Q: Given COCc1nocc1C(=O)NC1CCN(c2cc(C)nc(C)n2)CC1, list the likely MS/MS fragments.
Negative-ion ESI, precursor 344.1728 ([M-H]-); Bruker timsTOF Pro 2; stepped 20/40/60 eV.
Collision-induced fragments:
121.077 32 C7H9N2-
122.073 25 C6H8N3-
188.120 189 C11H14N3-
229.146 999
273.136 986
300.147 40 C15H18N5O2-
344.172 147 C17H22N5O3-
CCS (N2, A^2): 192.7
